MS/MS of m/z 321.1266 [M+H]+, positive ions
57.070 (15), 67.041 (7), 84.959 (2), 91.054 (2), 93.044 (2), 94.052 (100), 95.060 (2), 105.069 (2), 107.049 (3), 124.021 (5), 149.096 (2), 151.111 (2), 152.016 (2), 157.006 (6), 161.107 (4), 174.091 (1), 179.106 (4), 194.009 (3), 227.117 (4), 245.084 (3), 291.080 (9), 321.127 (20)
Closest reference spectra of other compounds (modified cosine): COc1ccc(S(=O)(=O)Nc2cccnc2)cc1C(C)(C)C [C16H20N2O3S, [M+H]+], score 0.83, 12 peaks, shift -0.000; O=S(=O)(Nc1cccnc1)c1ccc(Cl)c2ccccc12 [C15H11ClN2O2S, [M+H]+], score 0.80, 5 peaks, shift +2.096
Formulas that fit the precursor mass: C16H20N2O3S (-0.4 ppm), C9H20N8OS2 (-2.6 ppm), C12H23ClF2O5 (-2.8 ppm), C18H21ClO3 (+4.4 ppm), C17H21O4P (+4.9 ppm); 30 CHNOPSFCl formulas within 5 ppm
Top-ranked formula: C16H20N2O3S
Identify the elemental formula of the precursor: C16H21N2O3S+
Annotation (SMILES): c1ccncc1NS(=O)(=O)c1cc(C(C)(C)C)ccc1OC
Which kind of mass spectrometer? Orbitrap ID-X
Energy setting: 45% (normalized)
